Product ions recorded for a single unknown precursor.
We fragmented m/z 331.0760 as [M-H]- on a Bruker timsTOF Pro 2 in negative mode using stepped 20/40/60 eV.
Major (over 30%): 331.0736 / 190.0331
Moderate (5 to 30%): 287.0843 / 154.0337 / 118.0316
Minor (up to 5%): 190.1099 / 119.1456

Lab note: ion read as [M-H]-, so M = 331.0760 + 1.0073 = 332.0833 Da.
Of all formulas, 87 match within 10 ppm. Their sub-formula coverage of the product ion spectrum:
C16H16N2O4S +0.6 ppm, 98%
C9H16N8O2S2 -1.5 ppm, 98%
C13H17FN2O5S -2.8 ppm, 98%
Same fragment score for C16H16N2O4S and C9H16N8O2S2; reported formula C16H16N2O4S (error +0.6 ppm, RDBE 10).
Consistent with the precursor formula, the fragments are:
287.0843 C15H15N2O2S-, loss of carbon dioxide (CO2)
190.0331 C10H8NOS-, loss of C6H7NO3
Structural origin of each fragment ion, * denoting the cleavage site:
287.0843 *C1CCN(C(=O)c2csc(-c3ccccc3OC)n2)C1
190.0331 *c1csc(-c2ccccc2OC)n1
The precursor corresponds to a C16H16N2O4S species with structure COc1ccccc1-c1nc(C(=O)N2CCC(C(=O)O)C2)cs1.
